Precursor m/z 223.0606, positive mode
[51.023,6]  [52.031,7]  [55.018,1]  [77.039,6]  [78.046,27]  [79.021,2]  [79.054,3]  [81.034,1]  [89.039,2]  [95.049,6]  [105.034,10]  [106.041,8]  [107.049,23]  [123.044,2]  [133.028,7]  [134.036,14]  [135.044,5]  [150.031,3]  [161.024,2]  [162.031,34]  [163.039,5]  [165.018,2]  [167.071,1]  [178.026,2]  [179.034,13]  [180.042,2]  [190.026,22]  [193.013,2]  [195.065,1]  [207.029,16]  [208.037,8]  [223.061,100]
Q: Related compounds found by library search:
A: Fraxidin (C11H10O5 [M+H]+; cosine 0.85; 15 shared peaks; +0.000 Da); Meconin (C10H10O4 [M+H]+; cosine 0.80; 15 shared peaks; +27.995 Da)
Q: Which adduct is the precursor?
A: [M+H]+
Q: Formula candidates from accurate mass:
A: C12H14S2 (-1.7 ppm), C11H10O5 (+2.3 ppm), C8H11FO6 (-2.9 ppm), C9H12F2O2S (+3.2 ppm), C12H6N4O (-3.8 ppm); 6 CHNOPSFCl formulas within 5 ppm
Q: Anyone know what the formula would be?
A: C11H10O5
Q: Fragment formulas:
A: 207.029 C10H7O5+, 190.026 C10H6O4+, 162.031 C9H6O3+
Q: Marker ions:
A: 77.039 = phenyl
Q: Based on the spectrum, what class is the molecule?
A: Hydroxycoumarins
Q: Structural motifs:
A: phenol; methoxy; benzene ring
Q: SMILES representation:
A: COc1cc2ccc(=O)oc2c(OC)c1O
Q: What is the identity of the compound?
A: Isofraxidin
Q: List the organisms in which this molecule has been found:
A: Eleutherococcus senticosus, Artemisia minor, Artemisia annua and 25 more
Q: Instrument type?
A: Orbitrap ID-X, MSn scans merged into one pseudo-MS2
Q: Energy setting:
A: NCE 20/40/45/60 merged
